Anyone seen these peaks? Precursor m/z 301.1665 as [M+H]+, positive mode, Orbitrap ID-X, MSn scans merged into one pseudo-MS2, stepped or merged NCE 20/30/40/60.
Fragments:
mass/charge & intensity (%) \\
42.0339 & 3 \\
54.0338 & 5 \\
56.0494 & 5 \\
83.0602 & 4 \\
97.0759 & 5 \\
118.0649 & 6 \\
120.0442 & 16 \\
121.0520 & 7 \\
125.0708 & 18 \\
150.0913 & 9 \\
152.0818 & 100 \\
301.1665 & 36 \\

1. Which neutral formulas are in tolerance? C11H23F3N4S (-1.1 ppm), C16H20N4O2 (+2.0 ppm), C15H25ClN2O2 (-4.1 ppm), C8H24N6O4S (+4.2 ppm); 13 CHNOPSFCl formulas within 5 ppm
2. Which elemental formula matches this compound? C16H20N4O2
3. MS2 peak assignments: 152.0818 C7H10N3O+, 150.0913 C9H12NO+, 121.0520 C7H7NO+, 120.0442 C7H6NO+, 118.0649 C8H8N+
4. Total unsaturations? 9
5. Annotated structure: COc1ccccc1N1CCN(c2nccn(C)c2=O)CC1
